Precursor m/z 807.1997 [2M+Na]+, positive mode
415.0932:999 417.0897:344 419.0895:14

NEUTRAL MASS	392.1040
FORMULA	C21H17ClN4O2
INSTRUMENT	Bruker timsTOF Pro 2
COLLISION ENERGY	20 eV
CCS	272.7
